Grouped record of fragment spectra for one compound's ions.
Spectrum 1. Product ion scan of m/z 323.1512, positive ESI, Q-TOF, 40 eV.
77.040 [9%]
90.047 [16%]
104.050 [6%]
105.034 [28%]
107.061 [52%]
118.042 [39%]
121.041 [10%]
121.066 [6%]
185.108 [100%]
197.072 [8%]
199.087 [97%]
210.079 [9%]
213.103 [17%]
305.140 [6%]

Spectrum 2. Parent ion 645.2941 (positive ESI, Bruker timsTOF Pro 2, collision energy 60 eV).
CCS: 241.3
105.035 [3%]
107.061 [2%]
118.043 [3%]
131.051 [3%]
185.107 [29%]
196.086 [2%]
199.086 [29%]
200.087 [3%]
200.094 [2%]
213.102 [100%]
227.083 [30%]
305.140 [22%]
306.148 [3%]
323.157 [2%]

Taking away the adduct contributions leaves 322.1439 from 323.1512 as [M+H]+; 322.1434 from 645.2941 as [2M+H]+.
Question: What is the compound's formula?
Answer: C18H18N4O2
Question: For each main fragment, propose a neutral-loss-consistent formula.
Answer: from the [M+H]+ precursor, 213.103 C13H13N2O+, 199.087 C12H11N2O+, 185.108 C12H13N2+, 107.061 C6H7N2+, 105.034 C7H5O+
Question: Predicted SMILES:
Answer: Cc1cc(C)n(Cc2ccc(C(=O)Nc3cnccc3O)cc2)n1
